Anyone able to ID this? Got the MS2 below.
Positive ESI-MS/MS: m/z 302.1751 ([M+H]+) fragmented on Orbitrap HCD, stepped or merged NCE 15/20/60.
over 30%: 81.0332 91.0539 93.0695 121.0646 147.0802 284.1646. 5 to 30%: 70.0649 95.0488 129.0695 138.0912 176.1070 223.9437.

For [M+H]+ the neutral molecule weighs 302.1751 - 1.0073 = 301.1678.
11 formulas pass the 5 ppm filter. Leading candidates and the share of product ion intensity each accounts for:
C18H23NO3 +0.1 ppm, 97%
C11H23N7OS -2.2 ppm, 93%
C13H24ClN5O +2.9 ppm, 83%
C12H24N5O2P +3.5 ppm, 93%
Most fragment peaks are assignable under C18H23NO3, so it is kept (+0.1 ppm, RDBE 8).
How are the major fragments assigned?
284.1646 C18H22NO2+, loss of water (H2O)
147.0802 C10H11O+, loss of C8H13NO2
138.0912 C8H12NO+, loss of C10H12O2
121.0646 C8H9O+, loss of C10H15NO2
93.0695 C7H9+, loss of C11H15NO3
91.0539 C7H7+, loss of C11H17NO3; benzyl/tropylium
81.0332 C5H5O+, loss of C13H19NO2
Candidate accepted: C(=O)(CCCc1ccccc1)NCC(C)(O)Cc1ccco1, C18H23NO3.
